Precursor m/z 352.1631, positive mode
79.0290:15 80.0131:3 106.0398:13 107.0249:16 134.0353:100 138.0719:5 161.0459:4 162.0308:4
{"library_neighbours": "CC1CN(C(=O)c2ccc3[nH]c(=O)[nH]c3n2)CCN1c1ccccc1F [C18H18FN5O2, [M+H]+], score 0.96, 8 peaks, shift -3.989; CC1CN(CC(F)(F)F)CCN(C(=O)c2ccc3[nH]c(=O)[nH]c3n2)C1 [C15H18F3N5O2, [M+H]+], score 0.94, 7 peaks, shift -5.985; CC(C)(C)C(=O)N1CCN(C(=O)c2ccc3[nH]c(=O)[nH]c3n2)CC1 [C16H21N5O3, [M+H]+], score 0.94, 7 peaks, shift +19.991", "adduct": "[M+Na]+", "candidate_formulas": "C18H23N3O3 (-0.2 ppm), C15H27ClF3NO (+1.7 ppm), C11H23N9OS (-2.3 ppm), C11H20FN9O2 (+4.5 ppm), C18H26ClF2N (+5.2 ppm); 35 CHNOPSFCl formulas within 10 ppm", "formula": "C18H23N3O3", "rdbe": "9", "name": "N-[1-(3,4-dihydro-2H-1,5-benzodioxepin-7-yl)ethyl]-1,3,5-trimethyl-1H-pyrazole-4-carboxamide", "smiles": "Cc1nn(C)c(C)c1C(=O)NC(C)c1ccc2c(c1)OCCCO2", "instrument": "Bruker timsTOF Pro 2", "collision_energy": "60 eV", "ccs": "190.6"}
